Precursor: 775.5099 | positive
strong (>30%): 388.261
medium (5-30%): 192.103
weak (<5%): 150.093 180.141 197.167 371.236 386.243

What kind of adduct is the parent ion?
[2M+H]+
Molecular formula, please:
C22H33N3O3
Annotated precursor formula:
C44H67N6O6+
Annotated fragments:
388.261 C22H34N3O3+, 192.103 C11H14NO2+
Molecular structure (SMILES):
Cc1onc(C2CCCCC2)c1C(=O)N1CCC2CC(CC(N)=O)CCC2C1
Instrument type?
Bruker timsTOF Pro 2
CE:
20/40/60 eV combined
CCS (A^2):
278.3
